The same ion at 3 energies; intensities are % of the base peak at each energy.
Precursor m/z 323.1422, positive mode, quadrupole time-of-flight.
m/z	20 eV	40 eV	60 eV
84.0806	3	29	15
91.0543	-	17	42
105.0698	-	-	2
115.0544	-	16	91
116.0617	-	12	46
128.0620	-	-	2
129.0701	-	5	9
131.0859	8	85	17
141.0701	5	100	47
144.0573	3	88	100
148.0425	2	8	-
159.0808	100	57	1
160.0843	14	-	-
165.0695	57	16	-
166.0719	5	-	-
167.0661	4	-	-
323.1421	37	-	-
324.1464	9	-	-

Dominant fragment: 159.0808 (C11H11O+) at low energy, 144.0573 (C10H8O+) at high energy.
Question: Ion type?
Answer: [M+H]+
Question: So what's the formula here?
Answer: C16H22N2O3S
Question: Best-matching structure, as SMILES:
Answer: c1ccc(C)c(C2CC2C(=O)N2CCCC(S(N)(=O)=O)C2)c1
Question: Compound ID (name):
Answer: 1-[2-(2-methylphenyl)cyclopropanecarbonyl]piperidine-3-sulfonamide
